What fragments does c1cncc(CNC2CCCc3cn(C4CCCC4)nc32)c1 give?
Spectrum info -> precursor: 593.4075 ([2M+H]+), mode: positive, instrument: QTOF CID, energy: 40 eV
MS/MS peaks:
(121.0770,6) = C7H9N2+
(189.1398,100) = C12H17N2+
(189.2098,12)
(190.1475,9) = C12H18N2+
(297.2054,7)
CCS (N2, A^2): 233.9
